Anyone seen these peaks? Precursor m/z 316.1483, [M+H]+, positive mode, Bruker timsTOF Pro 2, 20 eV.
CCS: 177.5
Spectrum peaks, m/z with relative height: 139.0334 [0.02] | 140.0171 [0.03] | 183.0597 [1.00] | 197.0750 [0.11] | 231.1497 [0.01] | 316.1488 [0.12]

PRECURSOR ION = C17H22N3OS+
FORMULA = C17H21N3OS
RDBE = 9
GROUPS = amide; tertiary amine; benzene ring; piperazine; thiazole
SMILES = Cc1nc(C(=O)N2CCN(C)CC2c2ccccc2)c(C)s1
